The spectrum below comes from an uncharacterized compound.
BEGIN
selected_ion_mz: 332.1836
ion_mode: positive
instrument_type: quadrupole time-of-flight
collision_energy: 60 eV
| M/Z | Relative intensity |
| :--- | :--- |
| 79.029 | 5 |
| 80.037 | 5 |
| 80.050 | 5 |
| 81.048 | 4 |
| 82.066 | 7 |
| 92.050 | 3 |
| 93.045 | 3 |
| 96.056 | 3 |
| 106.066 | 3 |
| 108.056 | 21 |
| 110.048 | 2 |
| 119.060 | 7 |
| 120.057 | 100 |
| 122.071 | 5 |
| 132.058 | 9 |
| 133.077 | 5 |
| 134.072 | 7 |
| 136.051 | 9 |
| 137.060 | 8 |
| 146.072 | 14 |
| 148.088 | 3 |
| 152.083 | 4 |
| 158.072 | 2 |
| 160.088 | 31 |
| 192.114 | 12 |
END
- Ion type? [M+H]+
- Top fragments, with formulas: 192.114 C10H14N3O+; 160.088 C9H10N3+; 146.072 C8H8N3+; 120.057 C6H6N3+; 108.056 C5H6N3+
- what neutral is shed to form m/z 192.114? C5H8N4O
- Which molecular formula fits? C15H21N7O2
- double_bond_equivalents: 9
- Predicted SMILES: c1c(C(=O)NCC2CC(OC)CN2c2ccncn2)nnn1CC
